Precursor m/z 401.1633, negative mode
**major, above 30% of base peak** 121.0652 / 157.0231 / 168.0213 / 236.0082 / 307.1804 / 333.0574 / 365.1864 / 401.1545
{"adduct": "[M+Cl]-", "formula": "C22H26N2O3", "rdbe": "11", "smiles": "CCc1cccc(OCC(=O)Nc2cccc(C(=O)N3CCCCC3)c2)c1", "instrument": "Orbitrap ID-X", "collision_energy": "stepped or merged NCE 15/20/60"}
